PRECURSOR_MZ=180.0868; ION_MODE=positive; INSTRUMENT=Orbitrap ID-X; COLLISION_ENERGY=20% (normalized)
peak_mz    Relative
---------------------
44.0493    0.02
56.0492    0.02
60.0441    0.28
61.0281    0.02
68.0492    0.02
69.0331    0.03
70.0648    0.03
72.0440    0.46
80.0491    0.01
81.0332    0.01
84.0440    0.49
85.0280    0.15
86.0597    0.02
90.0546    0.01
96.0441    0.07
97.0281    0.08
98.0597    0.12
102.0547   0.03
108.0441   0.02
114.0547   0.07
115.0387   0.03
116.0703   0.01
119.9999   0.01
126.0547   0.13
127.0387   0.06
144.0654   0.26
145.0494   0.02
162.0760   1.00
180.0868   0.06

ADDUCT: [M+H]+
FORMULA: C6H13NO5
FRAGMENTS: 162.0760 C6H12NO4+; 144.0654 C6H10NO3+; 126.0547 C6H8NO2+; 98.0597 C5H8NO+; 85.0280 C4H5O2+; 84.0440 C4H6NO+; 72.0440 C3H6NO+; 60.0441 C2H6NO+
NP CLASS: Carbohydrates; Aminosugars and aminoglycosides; Aminosugars
SMILES: NC(C=O)C(O)C(O)C(O)CO
NAME: 2-Amino-2-deoxymannose
REPORTED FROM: Escherichia coli
